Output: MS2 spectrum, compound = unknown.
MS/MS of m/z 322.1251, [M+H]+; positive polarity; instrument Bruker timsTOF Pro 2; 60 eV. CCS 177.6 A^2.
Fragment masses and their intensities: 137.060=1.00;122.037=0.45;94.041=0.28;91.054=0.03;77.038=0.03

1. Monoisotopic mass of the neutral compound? 321.1176
2. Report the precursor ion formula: C17H18F2NO3+
3. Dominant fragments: 122.037 C7H6O2+; 94.041 C6H6O+; 77.038 C6H5+
4. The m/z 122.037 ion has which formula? C7H6O2+
5. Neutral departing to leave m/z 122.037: C10H12F2NO
6. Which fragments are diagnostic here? 91.054 = benzyl/tropylium; 77.038 = phenyl
7. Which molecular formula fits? C17H17F2NO3
8. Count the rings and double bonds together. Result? 9
9. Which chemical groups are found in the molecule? methoxy; aniline nitrogen; benzene ring
10. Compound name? 4-{[4-(difluoromethoxy)-3-methoxyphenyl]methyl}-3,4-dihydro-2H-1,4-benzoxazine
11. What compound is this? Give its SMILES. COc1cc(CN2CCOc3ccccc32)ccc1OC(F)F
